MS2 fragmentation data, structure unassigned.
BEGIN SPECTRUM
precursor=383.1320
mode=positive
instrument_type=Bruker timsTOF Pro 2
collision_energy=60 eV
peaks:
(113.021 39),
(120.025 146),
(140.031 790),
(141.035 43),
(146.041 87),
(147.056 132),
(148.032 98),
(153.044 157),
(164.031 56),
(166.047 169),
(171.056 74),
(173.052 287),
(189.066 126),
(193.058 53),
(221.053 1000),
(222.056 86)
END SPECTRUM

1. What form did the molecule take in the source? [M+H]+
2. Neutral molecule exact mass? 382.1241
3. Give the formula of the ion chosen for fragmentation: C20H17F2N4O2+
4. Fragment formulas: 221.053 C11H7F2N2O+; 189.066 C10H9N2O2+; 171.056 C10H7N2O+; 153.044 C10H5N2+; 147.056 C8H7N2O+
5. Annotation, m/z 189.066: C10H9N2O2+
6. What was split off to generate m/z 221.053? C9H10N2O
7. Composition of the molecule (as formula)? C20H16F2N4O2
8. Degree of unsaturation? 14
9. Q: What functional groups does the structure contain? amide; lactam; benzene ring; pyrazole; aryl fluoride
10. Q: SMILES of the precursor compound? n1c(C(=O)Nc2ccc3c(c2)CCC(=O)N3)c(C)cn1-c1c(F)cccc1F
